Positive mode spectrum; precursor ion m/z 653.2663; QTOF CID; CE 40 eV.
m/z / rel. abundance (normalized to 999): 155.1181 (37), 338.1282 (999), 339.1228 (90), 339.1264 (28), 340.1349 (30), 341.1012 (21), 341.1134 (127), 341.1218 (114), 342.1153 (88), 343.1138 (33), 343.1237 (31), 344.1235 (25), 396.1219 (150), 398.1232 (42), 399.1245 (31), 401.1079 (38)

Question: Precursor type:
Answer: [2M+Na]+
Question: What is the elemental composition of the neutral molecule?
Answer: C17H18FN3O2
Question: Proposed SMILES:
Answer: CCN(C(=O)CNc1ccc(F)c(C(N)=O)c1)c1ccccc1
Question: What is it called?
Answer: 5-({[ethyl(phenyl)carbamoyl]methyl}amino)-2-fluorobenzamide
